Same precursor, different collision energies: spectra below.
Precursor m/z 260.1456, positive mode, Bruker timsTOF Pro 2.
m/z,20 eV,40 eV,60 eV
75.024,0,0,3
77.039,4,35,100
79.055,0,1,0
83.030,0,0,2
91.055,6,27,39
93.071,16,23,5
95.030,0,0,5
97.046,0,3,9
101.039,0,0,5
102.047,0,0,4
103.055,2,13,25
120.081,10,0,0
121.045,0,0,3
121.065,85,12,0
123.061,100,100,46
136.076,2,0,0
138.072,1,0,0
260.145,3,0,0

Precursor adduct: [M+H]+. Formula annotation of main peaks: 123.061 C8H8F+; 121.065 C8H9O+; 120.081 C8H10N+. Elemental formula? C16H18FNO. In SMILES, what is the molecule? OCc1ccc(CNCc2ccc(F)c(C)c2)cc1.
